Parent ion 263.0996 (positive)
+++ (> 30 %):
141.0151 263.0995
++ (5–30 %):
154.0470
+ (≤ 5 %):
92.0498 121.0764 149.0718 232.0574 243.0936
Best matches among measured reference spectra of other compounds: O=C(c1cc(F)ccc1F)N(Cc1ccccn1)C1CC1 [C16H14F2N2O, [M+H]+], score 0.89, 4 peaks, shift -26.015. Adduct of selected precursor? [M+H]+. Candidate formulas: C14H12F2N2O (+2.1 ppm), C11H13F3N2O2 (-2.2 ppm), C8H14N4O6 (+3.8 ppm), C11H19ClN2OS (+6.3 ppm), C9H12F6N2 (+7.1 ppm); 22 CHNOPSFCl formulas within 10 ppm. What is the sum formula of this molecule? C14H12F2N2O. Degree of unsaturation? 9. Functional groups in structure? amide; benzene ring; pyridine; aryl fluoride. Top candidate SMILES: CN(Cc1ccccn1)C(=O)c1ccc(F)cc1F. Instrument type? Bruker timsTOF Pro 2. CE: 20 eV. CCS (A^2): 154.1.
